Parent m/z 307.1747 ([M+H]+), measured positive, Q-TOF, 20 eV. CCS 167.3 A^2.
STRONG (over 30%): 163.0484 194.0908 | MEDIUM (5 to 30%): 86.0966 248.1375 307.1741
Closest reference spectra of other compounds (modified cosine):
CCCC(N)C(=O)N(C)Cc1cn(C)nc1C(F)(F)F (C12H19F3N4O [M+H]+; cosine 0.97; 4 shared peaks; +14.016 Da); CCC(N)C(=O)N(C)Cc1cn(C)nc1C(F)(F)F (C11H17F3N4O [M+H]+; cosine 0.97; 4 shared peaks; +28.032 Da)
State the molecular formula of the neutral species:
C13H21F3N4O
What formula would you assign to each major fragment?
248.1375 C11H17F3N3+, 194.0908 C7H11F3N3+, 163.0484 C6H6F3N2+, 86.0966 C5H12N+
Inferred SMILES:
CCC(C)C(N)C(=O)N(C)Cc1cn(C)nc1C(F)(F)F
